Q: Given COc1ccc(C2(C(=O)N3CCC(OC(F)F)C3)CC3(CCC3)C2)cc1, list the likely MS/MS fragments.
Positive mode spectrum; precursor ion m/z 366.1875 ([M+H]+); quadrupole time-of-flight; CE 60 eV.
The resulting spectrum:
77.039:30 91.054:42 103.054:16 115.055:23 116.062:15 118.042:15 120.081:13 121.066:86 127.055:24 128.062:21 129.070:32 133.065:100 144.058:66 145.065:28 146.073:14 158.073:28 159.081:61 172.089:12 202.124:18 270.132:11
